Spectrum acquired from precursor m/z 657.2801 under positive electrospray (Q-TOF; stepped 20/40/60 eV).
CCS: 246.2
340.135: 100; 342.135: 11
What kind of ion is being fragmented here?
[2M+Na]+
Top-ranked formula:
C18H23NO2S
